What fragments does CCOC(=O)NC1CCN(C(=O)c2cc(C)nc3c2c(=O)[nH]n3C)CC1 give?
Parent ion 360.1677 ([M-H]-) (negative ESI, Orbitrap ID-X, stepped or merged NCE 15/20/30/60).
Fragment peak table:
360.1672 11 C17H22N5O4-
314.1265 31
271.1198 100 C14H15N4O2-
256.0962 9
162.0668 7 C8H8N3O-
147.0433 24 C7H5N3O-
41.9981 55 CNO-
